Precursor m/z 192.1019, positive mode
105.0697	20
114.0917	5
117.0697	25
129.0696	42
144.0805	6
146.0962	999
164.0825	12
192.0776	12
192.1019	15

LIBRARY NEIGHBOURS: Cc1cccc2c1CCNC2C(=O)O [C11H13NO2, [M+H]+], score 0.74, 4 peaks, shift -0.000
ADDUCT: [M+H]+
FORMULA: C11H13NO2
SMILES: O=C(O)C1NCCC1c1ccccc1
INSTRUMENT: Orbitrap ID-X
COLLISION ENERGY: NCE 30%
